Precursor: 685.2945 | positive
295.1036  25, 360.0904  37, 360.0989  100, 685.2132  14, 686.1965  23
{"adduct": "[2M+Na]+", "formula": "C17H21N3O4", "precursor_ion": "C34H42N6NaO8+", "instrument": "Bruker timsTOF Pro 2", "collision_energy": "stepped 20/40 eV", "ccs": "235.1"}
